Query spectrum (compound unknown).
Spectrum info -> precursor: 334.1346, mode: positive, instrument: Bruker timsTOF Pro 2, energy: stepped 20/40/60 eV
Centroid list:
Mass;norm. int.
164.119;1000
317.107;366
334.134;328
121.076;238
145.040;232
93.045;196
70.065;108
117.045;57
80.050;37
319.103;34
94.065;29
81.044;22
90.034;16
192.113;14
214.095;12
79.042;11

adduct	[M+H]+
neutral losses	H3N (ammonia) to 317.107
formula	C15H19N5O2S
name	2-{2-[4-(1H-pyrazol-4-yl)piperidin-1-yl]acetamido}thiophene-3-carboxamide
smiles	NC(=O)c1ccsc1NC(=O)CN1CCC(c2cn[nH]c2)CC1
